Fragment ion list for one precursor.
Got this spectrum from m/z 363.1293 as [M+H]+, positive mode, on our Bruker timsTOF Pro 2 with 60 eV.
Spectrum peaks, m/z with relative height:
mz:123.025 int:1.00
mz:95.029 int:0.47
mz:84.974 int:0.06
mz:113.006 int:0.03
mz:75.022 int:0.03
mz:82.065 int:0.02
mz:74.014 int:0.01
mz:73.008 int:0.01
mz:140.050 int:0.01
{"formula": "C17H19FN4O2S", "smiles": "CCc1nnsc1C(=O)N1CCC(NC(=O)c2ccc(F)cc2)CC1"}
